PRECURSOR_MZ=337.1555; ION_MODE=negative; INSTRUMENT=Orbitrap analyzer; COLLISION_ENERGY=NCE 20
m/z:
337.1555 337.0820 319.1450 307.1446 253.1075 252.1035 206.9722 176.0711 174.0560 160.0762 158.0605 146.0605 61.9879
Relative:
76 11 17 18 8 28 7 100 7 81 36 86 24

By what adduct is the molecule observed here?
[M-H]-
Molecular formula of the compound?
C20H22N2O3
Elucidated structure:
CNC(=O)c1cccc(CCNC(=O)c2cccc3c2CCOC3)c1
